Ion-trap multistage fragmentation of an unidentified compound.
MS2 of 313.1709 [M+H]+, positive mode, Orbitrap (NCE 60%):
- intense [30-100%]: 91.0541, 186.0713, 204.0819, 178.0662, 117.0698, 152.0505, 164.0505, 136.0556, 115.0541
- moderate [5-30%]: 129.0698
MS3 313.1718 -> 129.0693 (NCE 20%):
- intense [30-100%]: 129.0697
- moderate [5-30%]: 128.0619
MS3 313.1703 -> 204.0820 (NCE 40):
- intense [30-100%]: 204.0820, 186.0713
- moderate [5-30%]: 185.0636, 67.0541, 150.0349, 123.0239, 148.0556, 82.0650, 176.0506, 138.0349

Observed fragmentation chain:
C19H22FN2O+ -(C9H13FN2O)-> C10H9+
C19H22FN2O+ -(C7H11N)-> C12H11FNO+
Formula:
C19H21FN2O
Annotation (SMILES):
NC(=O)c1c(F)cccc1N1CCC(Cc2ccccc2)CC1
